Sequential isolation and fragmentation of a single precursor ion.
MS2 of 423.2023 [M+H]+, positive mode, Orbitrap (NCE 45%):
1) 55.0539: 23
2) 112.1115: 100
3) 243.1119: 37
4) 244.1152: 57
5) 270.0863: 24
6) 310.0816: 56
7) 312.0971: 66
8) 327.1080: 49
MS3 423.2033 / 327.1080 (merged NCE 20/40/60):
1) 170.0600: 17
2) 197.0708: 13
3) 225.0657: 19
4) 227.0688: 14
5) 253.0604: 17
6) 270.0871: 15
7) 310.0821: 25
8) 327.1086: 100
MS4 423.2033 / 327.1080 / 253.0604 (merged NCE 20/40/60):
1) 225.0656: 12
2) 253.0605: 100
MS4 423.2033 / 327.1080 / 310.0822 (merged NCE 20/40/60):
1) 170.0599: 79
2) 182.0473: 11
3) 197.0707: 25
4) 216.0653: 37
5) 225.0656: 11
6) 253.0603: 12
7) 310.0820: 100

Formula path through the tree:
C23H27N4O4+, minus C7H12 gives C16H15N4O4+, minus C2H6N2O gives C14H9N2O3+
C23H27N4O4+, minus C7H12 gives C16H15N4O4+, minus H3N gives C16H12N3O4+
Formula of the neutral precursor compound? C23H26N4O4. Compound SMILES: c1(C(=O)NC2CCCCCC2)cnc2c(c1)c(=O)n(C)c(=O)n2-c1ccc(OC)cc1. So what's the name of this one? N-CYCLOHEPTYL-1-(4-METHOXYPHENYL)-3-METHYL-2,4-DIOXO-1H,2H,3H,4H-PYRIDO[2,3-D]PYRIMIDINE-6-CARBOXAMIDE.
